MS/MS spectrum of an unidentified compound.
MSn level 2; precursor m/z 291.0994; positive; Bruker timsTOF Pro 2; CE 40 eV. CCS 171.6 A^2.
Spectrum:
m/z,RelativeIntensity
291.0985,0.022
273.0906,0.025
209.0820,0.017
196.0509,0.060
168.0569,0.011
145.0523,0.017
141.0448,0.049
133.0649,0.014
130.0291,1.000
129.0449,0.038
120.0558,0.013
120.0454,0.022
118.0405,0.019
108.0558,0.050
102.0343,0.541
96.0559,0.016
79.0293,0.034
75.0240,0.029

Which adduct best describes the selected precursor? [M+H]+
What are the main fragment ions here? 196.0509 C11H6N3O+; 130.0291 C8H4NO+; 129.0449 C8H5N2+; 102.0343 C7H4N+; 79.0293 C4H3N2+
Based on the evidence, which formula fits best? C15H10N6O
Candidate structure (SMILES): N#Cc1ccc(C(=O)Nc2cnn(-c3ncccn3)c2)cc1
